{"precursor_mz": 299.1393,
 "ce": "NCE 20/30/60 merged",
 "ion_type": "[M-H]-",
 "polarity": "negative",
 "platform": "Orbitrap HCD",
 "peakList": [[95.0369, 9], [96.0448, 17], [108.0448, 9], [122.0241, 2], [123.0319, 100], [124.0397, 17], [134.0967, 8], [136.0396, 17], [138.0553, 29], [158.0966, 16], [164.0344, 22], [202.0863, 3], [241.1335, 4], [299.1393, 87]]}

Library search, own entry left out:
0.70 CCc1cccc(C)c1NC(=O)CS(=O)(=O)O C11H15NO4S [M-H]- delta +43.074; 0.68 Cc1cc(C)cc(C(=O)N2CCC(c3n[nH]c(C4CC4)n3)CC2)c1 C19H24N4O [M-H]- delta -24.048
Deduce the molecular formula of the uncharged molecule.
C17H20N2O3
Interpreted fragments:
164.0344 C8H6NO3-, 138.0553 C7H8NO2-, 123.0319 C6H5NO2-
Functional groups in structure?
amide; benzene ring; pyridine
Report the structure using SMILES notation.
Cc1[nH]ccc(=O)c1OCC(=O)Nc1ccc(C(C)C)cc1
